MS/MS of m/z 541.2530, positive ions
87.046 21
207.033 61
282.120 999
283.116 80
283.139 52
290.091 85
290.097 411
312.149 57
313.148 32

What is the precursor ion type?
[2M+Na]+
State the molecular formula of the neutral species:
C14H17N3O2
Structure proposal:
Cc1cc(C2CCCN(C(=O)c3ccco3)C2)n[nH]1
Instrument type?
Bruker timsTOF Pro 2
CE:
40 eV
CCS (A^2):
223.3
